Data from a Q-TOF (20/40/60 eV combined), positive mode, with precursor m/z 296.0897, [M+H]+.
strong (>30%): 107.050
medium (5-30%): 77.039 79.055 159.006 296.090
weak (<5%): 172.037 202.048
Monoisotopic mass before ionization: 295.0820. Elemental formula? C15H12F3NO2. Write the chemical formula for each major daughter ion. 159.006 C7H2F3O+, 79.055 C6H7+, 77.039 C6H5+. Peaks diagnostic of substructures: 77.039 = phenyl. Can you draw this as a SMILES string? CN(Cc1cccc(O)c1)C(=O)c1ccc(F)c(F)c1F.
